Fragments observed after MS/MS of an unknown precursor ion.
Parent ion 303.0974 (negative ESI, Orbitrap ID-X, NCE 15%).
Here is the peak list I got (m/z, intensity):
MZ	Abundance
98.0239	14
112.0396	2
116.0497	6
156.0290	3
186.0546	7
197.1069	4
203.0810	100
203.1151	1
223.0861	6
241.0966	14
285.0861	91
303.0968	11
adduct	[M-H]-
formula	C15H16N2O5
class	Amino acids, peptides, and analogues
smiles	O=C(O)CCC(=O)NC(Cc1c[nH]c2ccccc12)C(=O)O
name	N-(3-carboxypropanoyl)tryptophan
